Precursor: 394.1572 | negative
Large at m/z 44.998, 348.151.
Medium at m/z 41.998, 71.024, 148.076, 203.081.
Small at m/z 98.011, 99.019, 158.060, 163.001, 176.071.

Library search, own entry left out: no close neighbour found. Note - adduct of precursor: [M+HCOO]-. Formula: C18H21F2N3O2. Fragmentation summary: 348.151 C18H20F2N3O2-; 203.081 C11H11N2O2-; 148.076 C9H10NO-; 71.024 C2H3N2O-; 41.998 CNO-. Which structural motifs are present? amide; benzene ring. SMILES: c1ccccc1CCC(=O)NCc1nc(C2CCC(F)(F)CC2)no1. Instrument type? Orbitrap ID-X. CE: merged NCE 15/20/60.
